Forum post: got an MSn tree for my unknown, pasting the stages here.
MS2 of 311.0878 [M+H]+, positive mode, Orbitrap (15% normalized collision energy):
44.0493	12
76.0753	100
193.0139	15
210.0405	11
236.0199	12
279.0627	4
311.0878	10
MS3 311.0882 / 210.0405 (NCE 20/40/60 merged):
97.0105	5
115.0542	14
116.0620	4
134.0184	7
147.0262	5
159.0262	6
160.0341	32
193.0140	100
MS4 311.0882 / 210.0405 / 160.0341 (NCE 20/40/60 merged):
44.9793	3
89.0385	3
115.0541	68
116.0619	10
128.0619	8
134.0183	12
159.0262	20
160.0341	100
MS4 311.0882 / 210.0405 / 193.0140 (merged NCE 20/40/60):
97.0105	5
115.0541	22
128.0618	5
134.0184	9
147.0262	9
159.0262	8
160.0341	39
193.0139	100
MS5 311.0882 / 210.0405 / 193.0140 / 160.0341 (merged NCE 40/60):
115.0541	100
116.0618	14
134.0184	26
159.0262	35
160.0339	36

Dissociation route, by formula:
C14H19N2O2S2+, minus C4H7NO2 gives C10H12NS2+, minus H3N gives C10H9S2+, minus HS gives C10H8S+
{"formula": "C14H18N2O2S2", "smiles": "COCCNC(=O)NCCc1ccc(-c2cccs2)s1"}
